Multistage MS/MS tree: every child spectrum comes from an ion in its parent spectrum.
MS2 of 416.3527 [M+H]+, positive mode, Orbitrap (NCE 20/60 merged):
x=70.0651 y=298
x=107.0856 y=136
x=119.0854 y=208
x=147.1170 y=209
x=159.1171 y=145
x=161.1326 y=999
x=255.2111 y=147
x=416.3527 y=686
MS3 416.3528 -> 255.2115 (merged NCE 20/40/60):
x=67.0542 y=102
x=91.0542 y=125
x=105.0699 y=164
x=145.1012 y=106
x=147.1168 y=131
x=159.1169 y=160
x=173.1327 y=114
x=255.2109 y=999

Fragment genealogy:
C27H46NO2+ -(C8H19NO2)-> C19H27+
{"formula": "C27H45NO2", "class": "Lipids and lipid-like molecules > Steroids and steroid derivatives > Steroidal alkaloids", "smiles": "CC1CCC2(NC1)OC1CC3C4CCC5CC(O)CCC5(C)C4CCC3(C)C1C2C", "name": "Tomatidine"}
